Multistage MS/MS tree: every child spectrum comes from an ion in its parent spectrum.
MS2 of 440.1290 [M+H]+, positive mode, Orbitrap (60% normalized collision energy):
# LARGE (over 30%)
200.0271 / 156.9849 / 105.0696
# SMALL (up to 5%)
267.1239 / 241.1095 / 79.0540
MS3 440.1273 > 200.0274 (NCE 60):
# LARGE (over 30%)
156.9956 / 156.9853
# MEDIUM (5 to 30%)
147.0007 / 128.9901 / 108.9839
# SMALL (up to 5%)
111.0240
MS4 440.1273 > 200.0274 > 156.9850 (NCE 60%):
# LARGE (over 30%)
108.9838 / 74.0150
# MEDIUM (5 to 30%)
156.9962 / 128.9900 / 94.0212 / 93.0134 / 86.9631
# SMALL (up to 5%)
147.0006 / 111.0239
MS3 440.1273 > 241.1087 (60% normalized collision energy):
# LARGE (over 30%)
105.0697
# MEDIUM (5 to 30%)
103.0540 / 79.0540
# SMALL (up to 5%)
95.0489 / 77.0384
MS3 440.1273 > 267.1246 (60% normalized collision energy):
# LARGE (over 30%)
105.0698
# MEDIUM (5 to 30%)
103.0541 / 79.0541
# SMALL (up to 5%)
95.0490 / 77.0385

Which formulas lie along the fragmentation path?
C22H20ClFN5O2+ -(C13H12N4O)-> C9H8ClFNO+ -(C2H5N)-> C7H3ClFO+
C22H20ClFN5O2+ -(C9H7ClFNO)-> C13H13N4O+
C22H20ClFN5O2+ -(C7H5ClFNO)-> C15H15N4O+
1. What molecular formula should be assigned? C22H19ClFN5O2
2. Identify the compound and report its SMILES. Cc1cccc(Cn2cnc3c(cnn3CCNC(=O)c3c(F)cccc3Cl)c2=O)c1
